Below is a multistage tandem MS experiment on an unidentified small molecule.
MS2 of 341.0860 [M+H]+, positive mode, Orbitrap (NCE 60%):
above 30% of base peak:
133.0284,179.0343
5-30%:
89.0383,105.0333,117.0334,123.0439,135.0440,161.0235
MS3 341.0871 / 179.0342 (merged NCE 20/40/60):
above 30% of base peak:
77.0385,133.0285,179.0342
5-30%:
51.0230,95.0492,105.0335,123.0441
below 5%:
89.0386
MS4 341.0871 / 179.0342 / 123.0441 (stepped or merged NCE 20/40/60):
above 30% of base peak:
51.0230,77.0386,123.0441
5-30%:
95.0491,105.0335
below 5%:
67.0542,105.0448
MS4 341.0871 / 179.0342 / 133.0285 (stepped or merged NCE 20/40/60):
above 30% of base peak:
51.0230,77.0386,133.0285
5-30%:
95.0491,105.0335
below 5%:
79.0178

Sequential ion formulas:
C15H17O9+, minus C6H10O5 gives C9H7O4+, minus C2O2 gives C7H7O2+
C15H17O9+, minus C6H10O5 gives C9H7O4+, minus CH2O2 gives C8H5O2+
What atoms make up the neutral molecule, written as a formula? C15H16O9
State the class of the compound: Phenylpropanoids and polyketides > Coumarins and derivatives > Coumarin glycosides
Where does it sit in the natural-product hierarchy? Shikimates and Phenylpropanoids > Coumarins > Simple coumarins
Annotation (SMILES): O(c1c(O)ccc2ccc(=O)oc12)C1OC(CO)C(O)C(O)C1O
Library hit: Daphnetin-8-glucoside
